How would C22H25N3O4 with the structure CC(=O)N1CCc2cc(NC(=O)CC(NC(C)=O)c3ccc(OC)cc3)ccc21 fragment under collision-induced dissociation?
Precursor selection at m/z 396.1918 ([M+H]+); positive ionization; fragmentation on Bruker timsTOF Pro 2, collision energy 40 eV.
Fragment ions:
> 30 %: 120.0574 133.0765 135.0810 136.0769 175.0868 187.0872 203.0821 229.0981 | 5–30 %: 105.0704 177.1027 178.0868 295.1441 | ≤ 5 %: 103.0541 162.0755 169.0770 337.1567
CCS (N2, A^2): 198.1
